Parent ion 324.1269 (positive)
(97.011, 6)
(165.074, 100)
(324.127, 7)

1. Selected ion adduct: [M+H]+
2. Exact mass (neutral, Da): 323.1191
3. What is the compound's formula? C16H21NO4S
4. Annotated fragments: 165.074 C10H13S+; 97.011 C5H5S+
5. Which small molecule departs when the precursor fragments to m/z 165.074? C6H9NO4
6. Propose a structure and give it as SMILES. O=C(O)C1CN(C(=O)C2(c3cccs3)CCCCC2)CCO1
7. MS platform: Bruker timsTOF Pro 2
8. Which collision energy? 20 eV
9. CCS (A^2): 167.4
